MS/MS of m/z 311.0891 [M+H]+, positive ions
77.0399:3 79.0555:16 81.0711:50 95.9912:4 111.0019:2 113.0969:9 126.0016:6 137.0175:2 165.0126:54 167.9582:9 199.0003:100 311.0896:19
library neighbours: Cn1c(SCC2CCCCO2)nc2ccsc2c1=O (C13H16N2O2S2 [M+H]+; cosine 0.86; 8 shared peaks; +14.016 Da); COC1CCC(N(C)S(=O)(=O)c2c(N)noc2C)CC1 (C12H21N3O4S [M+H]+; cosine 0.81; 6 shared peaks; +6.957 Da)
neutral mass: 310.0810
candidate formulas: C14H18N2O2S2 (+2.8 ppm), C9H10F4N6O2 (+5.4 ppm), C16H16F2O2S (-6.7 ppm), C9H18F3O6P (+8.1 ppm); 66 CHNOPSFCl formulas within 10 ppm
formula: C14H18N2O2S2
smiles: COCC1(CSc2nc3ccsc3c(=O)n2C)CCC1
instrument: Bruker timsTOF Pro 2
collision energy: 20/40/60 eV combined
ccs: 165.7
